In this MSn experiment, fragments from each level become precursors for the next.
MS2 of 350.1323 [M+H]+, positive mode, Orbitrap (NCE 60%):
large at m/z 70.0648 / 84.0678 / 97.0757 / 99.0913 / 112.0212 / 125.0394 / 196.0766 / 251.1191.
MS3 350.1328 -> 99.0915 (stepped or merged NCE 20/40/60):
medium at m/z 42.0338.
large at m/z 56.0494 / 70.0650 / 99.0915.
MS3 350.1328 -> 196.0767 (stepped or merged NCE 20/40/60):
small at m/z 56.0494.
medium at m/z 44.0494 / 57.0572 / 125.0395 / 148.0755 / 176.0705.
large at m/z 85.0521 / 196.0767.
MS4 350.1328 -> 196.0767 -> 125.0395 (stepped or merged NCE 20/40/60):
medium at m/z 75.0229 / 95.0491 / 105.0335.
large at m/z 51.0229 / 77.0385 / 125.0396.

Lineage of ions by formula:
C17H21FN3O2S+ -(C12H10FNO2S)-> C5H11N2+
C17H21FN3O2S+ -(C7H10N2S)-> C10H11FNO2+ -(C3H5NO)-> C7H6FO+
{"formula": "C17H20FN3O2S", "smiles": "Cc1csc(CN2CCN(C(=O)COc3ccccc3F)CC2)n1"}
